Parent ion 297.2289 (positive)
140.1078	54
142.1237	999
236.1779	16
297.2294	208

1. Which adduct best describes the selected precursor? [M+H]+
2. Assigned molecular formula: C15H28N4O2
3. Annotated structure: CC(C)c1nc(CN(C)CC2CCN(CCO)CC2)no1
4. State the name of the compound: 2-(4-{[methyl({[5-(propan-2-yl)-1,2,4-oxadiazol-3-yl]methyl})amino]methyl}piperidin-1-yl)ethan-1-ol
5. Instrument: Bruker timsTOF Pro 2
6. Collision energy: 20 eV
7. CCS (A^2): 168.4
